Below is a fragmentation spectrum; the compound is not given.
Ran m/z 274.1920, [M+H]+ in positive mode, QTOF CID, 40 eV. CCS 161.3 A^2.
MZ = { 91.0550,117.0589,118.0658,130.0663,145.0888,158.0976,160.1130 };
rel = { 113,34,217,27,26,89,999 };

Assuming [M+H]+, subtracting the adduct gives 274.1920 - 1.0073 = 273.1847 Da for the neutral.
Only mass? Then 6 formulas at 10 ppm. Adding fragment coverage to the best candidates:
C13H24FN3O2 -1.9 ppm, 2%
C16H23N3O +2.2 ppm, 100%
C14H28NO2P -3.8 ppm, 0%
C11H23F4N3 +7.0 ppm, 0%
C9H20FN9 +7.9 ppm, 82%
C16H23N3O is favoured by the fragmentation data (+2.2 ppm; RDBE 7).
Formulas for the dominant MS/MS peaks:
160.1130 C11H14N+, loss of C5H10N2O
158.0976 C11H12N+, loss of C5H12N2O
118.0658 C8H8N+, loss of C8H16N2O
117.0589 C8H7N+, loss of C8H17N2O
91.0550 C7H7+, loss of C9H17N3O; benzyl/tropylium
Possible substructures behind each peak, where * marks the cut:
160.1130 *Cc1ccccc1N1CCCC1
158.0976 *Cc1ccccc1N1CCCC1
118.0658 *c1ccccc1CN(*)C
117.0589 *c1ccccc1CN(*)C
Identified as CN(Cc1ccccc1N1CCCC1)C(=O)C1(N)CC1 (molecular formula C16H23N3O).
